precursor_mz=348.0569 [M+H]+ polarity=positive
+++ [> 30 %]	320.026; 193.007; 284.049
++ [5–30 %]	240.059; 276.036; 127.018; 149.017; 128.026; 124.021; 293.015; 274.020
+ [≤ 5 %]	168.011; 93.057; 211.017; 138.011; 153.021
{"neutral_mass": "347.0495", "formula": "C16H14ClN3O2S", "precursor_ion": "C16H15ClN3O2S+", "neutral_losses": "C2H4 (ethylene) to 320.026", "rdbe": "11", "groups": "ester; aniline nitrogen; benzene ring; thiophene; pyrimidine; aryl chloride", "name": "ethyl 4-(4-chloroanilino)-5-methylthieno[2,3-d]pyrimidine-6-carboxylate", "smiles": "CCOC(=O)c1sc2ncnc(Nc3ccc(Cl)cc3)c2c1C", "instrument": "Orbitrap ID-X", "collision_energy": "60% (normalized)"}
